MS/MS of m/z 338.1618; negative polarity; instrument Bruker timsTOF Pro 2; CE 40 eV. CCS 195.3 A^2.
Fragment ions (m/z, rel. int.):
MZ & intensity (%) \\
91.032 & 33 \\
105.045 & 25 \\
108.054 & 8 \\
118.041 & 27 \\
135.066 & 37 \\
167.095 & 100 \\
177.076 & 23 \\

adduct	[M-H]-
neutral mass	339.1695
candidate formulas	C10H25N7O4S (+0.6 ppm), C18H21N5O2 (-1.3 ppm), C15H27F2NO3S (+3.3 ppm), C12H27Cl2N7 (-4.2 ppm); 31 CHNOPSFCl formulas within 10 ppm
formula	C18H21N5O2
smiles	COC1CC(c2ncn[nH]2)N(C(=O)CCc2c[nH]c3ccccc23)C1
